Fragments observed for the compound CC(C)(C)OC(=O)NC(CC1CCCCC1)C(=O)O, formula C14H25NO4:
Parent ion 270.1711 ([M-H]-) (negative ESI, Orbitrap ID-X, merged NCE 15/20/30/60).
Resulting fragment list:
**0-5%** 153.0914 [C9H13O2-]
**5-30%** 122.0968 [C8H12N-] 41.9980 [CNO-]
**30-100%** 196.0972 [C10H14NO3-]
